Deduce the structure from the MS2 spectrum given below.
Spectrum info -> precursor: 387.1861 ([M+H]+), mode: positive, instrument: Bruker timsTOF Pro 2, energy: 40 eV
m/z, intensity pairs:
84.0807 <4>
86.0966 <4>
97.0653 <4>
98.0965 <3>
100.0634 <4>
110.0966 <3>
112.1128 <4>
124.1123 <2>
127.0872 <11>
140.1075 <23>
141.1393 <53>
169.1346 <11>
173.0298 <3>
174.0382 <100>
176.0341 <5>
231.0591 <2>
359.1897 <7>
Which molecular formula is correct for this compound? C20H26N4O2S. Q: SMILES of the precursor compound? CCCC1(C)C(=O)NCCN1CC(=O)NC(c1ccccc1)c1nccs1.
